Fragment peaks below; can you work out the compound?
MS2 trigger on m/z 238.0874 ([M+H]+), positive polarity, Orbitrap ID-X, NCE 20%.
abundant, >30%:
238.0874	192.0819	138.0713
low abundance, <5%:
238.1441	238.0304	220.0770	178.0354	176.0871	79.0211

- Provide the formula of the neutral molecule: C12H12FNO3
- Proposed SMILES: Cc1ccc(N2CC(C(=O)O)CC2=O)c(F)c1
